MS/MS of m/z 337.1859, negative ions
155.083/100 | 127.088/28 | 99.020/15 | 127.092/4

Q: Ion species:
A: [M-H]-
Q: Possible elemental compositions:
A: C14H25F3N4O2 (+0.6 ppm), C19H30O3S (+4.8 ppm), C16H26N4O4 (-6.6 ppm); 28 CHNOPSFCl formulas within 10 ppm
Q: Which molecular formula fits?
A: C14H25F3N4O2
Q: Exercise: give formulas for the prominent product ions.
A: 155.083 C7H11N2O2-; 127.088 C6H11N2O-; 99.020 C3H3N2O2-
Q: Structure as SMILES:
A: CC1CN(C(=O)NCC(=O)NC(C)(C)C)CCN1CC(F)(F)F
Q: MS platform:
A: Bruker timsTOF Pro 2
Q: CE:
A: 40 eV
Q: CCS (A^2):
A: 180.8
